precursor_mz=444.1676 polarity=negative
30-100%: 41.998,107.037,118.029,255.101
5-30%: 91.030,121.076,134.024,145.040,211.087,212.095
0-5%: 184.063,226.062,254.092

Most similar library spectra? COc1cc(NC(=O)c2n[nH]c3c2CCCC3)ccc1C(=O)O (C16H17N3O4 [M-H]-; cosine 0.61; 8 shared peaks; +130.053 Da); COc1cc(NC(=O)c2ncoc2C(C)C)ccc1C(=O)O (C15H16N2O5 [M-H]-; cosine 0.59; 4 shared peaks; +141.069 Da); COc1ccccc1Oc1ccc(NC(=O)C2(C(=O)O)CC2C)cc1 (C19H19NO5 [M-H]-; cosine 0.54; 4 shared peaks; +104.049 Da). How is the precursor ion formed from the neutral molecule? [M-H]-. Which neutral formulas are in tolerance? C24H23N5O4 (-0.3 ppm), C14H27ClF3N9S (-0.4 ppm), C15H28F5NO8 (+3.1 ppm); 88 CHNOPSFCl formulas within 5 ppm. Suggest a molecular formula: C24H23N5O4. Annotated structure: COc1ccc(-c2nnc(COc3ccc(NC(=O)c4n[nH]c5c4CCCC5)cc3)o2)cc1. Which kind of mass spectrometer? Orbitrap ID-X. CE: 60% (normalized).
